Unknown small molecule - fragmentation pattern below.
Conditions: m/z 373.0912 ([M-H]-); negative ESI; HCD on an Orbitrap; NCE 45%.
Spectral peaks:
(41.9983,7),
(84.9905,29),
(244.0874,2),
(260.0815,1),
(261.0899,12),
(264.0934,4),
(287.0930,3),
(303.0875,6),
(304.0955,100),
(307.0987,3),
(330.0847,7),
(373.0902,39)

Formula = C18H13F3N4O2
Smiles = NC(=O)c1cccc(-c2cc(Nc3ccc(OC(F)(F)F)cc3)ncn2)c1
Name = GNF-2
